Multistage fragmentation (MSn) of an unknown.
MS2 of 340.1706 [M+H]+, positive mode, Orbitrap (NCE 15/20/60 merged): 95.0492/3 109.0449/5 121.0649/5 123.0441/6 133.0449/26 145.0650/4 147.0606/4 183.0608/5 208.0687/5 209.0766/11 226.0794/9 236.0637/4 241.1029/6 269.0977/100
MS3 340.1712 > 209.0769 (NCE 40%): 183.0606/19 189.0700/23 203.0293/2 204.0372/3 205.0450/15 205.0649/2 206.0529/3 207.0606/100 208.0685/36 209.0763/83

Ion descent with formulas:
C21H23FNO2+ -(C6H13NO2)-> C15H10F+
FORMULA	C21H22FNO2
SMILES	COc1ccc2c(c1)C(c1ccc(F)cc1)=C(CN1CCCC1)CO2
